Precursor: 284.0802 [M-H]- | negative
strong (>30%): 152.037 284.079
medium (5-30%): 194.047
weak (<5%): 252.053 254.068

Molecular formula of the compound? C10H12FN5O4. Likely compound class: Nucleosides, nucleotides, and analogues > Purine nucleosides. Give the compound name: Fludarabine. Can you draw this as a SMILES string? Nc1nc(F)nc2c1ncn2C1OC(CO)C(O)C1O. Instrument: Orbitrap ID-X. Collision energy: 20% (normalized).
